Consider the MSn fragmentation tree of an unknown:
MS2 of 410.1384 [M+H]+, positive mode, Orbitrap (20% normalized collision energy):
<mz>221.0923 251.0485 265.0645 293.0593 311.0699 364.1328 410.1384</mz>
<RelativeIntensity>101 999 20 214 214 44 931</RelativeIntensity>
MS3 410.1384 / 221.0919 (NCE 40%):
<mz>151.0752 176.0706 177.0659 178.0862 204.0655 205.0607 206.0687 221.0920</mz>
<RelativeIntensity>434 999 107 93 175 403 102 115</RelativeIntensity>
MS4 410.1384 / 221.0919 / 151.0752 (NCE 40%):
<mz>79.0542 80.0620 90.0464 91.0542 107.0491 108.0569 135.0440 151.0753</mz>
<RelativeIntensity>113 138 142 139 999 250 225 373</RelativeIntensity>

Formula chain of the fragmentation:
C18H24N3O6S+, minus C7H11NO3S gives C11H13N2O3+
1. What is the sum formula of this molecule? C18H23N3O6S
2. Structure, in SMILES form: COc1cc2c(=O)nc(CSCC(=O)NC(C(=O)O)C(C)C)[nH]c2cc1OC
